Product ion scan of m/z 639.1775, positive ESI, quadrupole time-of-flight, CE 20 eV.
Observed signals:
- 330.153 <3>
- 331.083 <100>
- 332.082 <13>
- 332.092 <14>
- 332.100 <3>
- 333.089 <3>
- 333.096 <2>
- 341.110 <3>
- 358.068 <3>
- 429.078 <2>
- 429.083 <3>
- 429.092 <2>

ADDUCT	[2M+Na]+
FORMULA	C13H16N4O3S
